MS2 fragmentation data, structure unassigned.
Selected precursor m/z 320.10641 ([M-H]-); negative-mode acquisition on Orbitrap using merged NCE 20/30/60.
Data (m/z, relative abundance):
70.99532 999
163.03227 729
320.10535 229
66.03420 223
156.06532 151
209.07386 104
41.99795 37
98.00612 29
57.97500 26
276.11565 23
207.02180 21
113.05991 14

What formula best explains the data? C15H19N3O3S
Candidate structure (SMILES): CCC(C)C(NC(=O)c1sc(-n2cccc2)nc1C)C(=O)O
What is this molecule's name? EiM08-09946
